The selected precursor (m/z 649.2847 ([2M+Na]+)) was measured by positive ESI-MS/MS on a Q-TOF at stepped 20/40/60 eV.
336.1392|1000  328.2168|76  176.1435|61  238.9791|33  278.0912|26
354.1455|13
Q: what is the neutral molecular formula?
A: C16H21F2NO3
Q: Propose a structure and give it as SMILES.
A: CCOC1CC(CO)(NC(=O)c2cc(F)ccc2F)C1(C)C
Q: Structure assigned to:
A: N-[3-ethoxy-1-(hydroxymethyl)-2,2-dimethylcyclobutyl]-2,5-difluorobenzamide
